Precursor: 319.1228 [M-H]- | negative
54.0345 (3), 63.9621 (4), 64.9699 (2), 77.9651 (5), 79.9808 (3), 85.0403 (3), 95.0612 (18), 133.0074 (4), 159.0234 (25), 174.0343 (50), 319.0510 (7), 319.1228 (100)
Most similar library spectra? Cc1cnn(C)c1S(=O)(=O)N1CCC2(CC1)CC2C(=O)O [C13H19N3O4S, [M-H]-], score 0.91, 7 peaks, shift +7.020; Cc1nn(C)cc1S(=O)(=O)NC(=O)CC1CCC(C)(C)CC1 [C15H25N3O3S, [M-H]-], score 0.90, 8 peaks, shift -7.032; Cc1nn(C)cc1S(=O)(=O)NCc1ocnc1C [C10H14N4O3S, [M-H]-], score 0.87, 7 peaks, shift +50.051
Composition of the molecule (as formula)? C15H20N4O2S
Report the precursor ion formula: C15H19N4O2S-
RDBE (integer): 8
Write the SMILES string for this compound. Cc1nn(C)cc1S(=O)(=O)NCC1Cc2ccccc2CN1
Which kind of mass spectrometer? Orbitrap ID-X
Energy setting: merged NCE 20/45/60
